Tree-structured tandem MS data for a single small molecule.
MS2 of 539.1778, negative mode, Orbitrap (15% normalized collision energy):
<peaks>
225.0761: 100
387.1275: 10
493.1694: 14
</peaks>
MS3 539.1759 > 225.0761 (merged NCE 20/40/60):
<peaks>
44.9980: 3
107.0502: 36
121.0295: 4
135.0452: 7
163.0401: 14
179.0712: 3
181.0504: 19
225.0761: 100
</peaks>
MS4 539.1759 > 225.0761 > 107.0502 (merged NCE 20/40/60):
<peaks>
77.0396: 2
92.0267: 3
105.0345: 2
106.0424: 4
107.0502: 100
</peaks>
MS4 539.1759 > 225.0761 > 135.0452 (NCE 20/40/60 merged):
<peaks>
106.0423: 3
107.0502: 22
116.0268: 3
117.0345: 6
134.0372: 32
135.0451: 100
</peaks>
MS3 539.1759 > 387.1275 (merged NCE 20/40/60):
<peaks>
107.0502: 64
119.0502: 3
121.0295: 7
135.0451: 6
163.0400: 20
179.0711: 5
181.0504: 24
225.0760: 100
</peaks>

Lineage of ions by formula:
C25H31O13- -(C14H18O8)-> C11H13O5- -(C4H6O4)-> C7H7O-
C25H31O13- -(C14H18O8)-> C11H13O5- -(C3H6O3)-> C8H7O2-
C25H31O13- -(C8H8O3)-> C17H23O10-
1. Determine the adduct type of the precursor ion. [M+HCOO]-
2. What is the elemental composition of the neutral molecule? C24H30O11
3. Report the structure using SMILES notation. CC(O)C(O)(Cc1ccc(O)cc1)C(=O)OCc1ccc(OC2OC(CO)C(O)C(O)C2O)cc1
4. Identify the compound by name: challenge-204
